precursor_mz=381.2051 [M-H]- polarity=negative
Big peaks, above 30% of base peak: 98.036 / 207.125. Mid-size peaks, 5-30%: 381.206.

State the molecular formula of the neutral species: C20H26N6O2. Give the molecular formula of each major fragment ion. 207.125 C10H15N4O-, 98.036 C3H4N3O-. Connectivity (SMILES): Cn1c(C2C(C3CC3)CCN2C(=O)NCc2ccnc(C3CC3)c2)n[nH]c1=O. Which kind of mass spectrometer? Bruker timsTOF Pro 2. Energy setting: 20/40/60 eV combined. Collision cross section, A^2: 194.7.
